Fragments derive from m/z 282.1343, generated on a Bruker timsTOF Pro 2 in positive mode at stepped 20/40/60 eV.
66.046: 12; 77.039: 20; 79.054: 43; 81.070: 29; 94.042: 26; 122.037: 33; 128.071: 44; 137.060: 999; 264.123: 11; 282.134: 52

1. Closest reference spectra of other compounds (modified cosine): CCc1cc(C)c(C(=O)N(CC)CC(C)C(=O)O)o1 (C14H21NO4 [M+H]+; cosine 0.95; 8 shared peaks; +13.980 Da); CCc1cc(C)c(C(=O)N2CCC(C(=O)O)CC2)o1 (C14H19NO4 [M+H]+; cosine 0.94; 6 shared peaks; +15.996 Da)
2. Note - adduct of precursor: [M+H]+
3. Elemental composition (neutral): C14H19NO5
4. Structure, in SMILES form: CCc1cc(C)c(C(=O)N2CCOC(CC(=O)O)C2)o1
